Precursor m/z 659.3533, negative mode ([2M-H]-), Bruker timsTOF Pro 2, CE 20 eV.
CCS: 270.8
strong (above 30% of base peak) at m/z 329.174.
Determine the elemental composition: C16H22N6O2.
